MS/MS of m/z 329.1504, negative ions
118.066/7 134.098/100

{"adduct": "[M-H]-", "formula": "C18H22N2O4", "smiles": "COC(=O)c1cc(CNC(=O)C(c2ccncc2)C(C)C)oc1C", "instrument": "Bruker timsTOF Pro 2", "collision_energy": "20 eV", "ccs": "186.9"}
